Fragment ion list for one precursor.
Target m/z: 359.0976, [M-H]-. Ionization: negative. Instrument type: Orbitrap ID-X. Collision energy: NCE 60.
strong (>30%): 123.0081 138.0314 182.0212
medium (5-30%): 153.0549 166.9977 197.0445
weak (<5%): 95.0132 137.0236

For [M-H]- the neutral molecule weighs 359.0976 + 1.0073 = 360.1049.
The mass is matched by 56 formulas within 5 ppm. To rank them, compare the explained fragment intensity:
C16H21FO6S +1.6 ppm, 100%
C15H20O10 -2.1 ppm, 100%
C10H17N8O5P -3.0 ppm, 100%
C14H15F3N4O4 +0.9 ppm, 91%
Result: C15H20O10 (-2.1 ppm, RDBE 6). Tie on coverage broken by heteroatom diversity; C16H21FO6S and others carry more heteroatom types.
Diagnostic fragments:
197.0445 C9H9O5-, loss of an anhydrohexose (C6H10O5)
182.0212 C8H6O5-, loss of C7H13O5
153.0549 C8H9O3-, loss of C7H10O7
138.0314 C7H6O3-, loss of C8H13O7
123.0081 C6H3O3-, loss of C9H16O7
Substructures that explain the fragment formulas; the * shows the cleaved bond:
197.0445 *Oc1c(OC)cc(C(=O)O)cc1OC
153.0549 *Oc1c(OC)cc(*)cc1OC
The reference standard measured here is Glucosyringic acid, C15H20O10, COc1cc(C(=O)O)cc(OC)c1OC1OC(CO)C(O)C(O)C1O.
